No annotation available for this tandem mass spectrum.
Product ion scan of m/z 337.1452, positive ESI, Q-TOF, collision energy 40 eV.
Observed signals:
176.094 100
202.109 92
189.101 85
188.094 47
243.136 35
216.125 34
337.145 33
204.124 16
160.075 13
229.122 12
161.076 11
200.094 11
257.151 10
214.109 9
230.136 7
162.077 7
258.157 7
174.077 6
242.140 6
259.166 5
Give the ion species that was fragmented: [M+H]+
Monoisotopic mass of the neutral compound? 336.1368
Exercise: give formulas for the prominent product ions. 243.136 C12H15N6+, 216.125 C11H14N5+, 202.109 C10H12N5+, 188.094 C9H10N5+, 176.094 C8H10N5+
What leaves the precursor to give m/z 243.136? C2H6O2S
Deduce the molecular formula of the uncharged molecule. C14H20N6O2S
Translate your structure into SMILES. c1(N2CCN(S(C)(=O)=O)C(C)C2)ncnc2c1ncn2C1CC1
